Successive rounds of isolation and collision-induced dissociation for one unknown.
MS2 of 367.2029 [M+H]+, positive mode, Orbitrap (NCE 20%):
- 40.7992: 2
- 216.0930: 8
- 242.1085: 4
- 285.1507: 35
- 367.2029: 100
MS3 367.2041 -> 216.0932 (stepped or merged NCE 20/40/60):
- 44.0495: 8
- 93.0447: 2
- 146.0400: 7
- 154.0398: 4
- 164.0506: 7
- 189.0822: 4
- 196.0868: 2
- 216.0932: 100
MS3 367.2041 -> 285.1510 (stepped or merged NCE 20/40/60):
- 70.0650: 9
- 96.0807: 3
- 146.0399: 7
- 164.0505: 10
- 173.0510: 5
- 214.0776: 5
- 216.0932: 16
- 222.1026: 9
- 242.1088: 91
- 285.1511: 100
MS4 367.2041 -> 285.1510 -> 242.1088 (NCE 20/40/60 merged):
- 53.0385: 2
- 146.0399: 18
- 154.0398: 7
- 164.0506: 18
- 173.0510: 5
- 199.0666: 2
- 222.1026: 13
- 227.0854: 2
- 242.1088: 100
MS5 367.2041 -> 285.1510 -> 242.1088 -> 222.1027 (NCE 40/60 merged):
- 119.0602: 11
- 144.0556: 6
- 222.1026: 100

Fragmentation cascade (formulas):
C20H24FN6+ -(C8H13N3)-> C12H11FN3+
C20H24FN6+ -(C4H6N2)-> C16H18FN4+ -(C2H5N)-> C14H13FN3+ -(FH)-> C14H12N3+
Formula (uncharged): C20H23FN6. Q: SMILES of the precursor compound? Cc1cnn(CCN2CCN(c3ncnc(-c4ccccc4)c3F)CC2)c1. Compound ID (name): 5-fluoro-4-{4-[2-(4-methyl-1H-pyrazol-1-yl)ethyl]piperazin-1-yl}-6-phenylpyrimidine.
